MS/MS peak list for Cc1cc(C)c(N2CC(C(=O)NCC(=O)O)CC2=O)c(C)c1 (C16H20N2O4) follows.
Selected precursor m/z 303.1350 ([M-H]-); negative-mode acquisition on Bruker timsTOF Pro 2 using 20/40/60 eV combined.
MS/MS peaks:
strong (>30%): 112.040 [C5H6NO2-] 303.134 [C16H19N2O4-]
medium (5-30%): 74.025 [C2H4NO2-] 84.046 [C4H6NO-] 124.041 [C6H6NO2-] 134.098 [C9H12N-]
weak (<5%): 98.062 [C5H8NO-] 158.097 [C11H12N-] 168.030 [C7H6NO4-] 230.119 [C14H16NO2-]
CCS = 186.5
